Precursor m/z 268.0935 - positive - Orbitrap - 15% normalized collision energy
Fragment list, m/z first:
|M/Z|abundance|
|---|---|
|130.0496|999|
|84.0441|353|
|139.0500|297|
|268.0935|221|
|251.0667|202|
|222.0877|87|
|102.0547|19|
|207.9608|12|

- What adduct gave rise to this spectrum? [M+H]+
- Possible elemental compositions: C17H11F2N (+1.0 ppm), C11H13N3O5 (+2.6 ppm), C9H15F2N3O2S (+3.4 ppm); 13 CHNOPSFCl formulas within 5 ppm
- Based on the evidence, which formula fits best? C11H13N3O5
- Name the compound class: Carboxylic acids and derivatives / Amino acids, peptides, and analogues
- Compound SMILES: [O-][N+](=O)c1ccc(NC(=O)CCC(N)C(=O)O)cc1
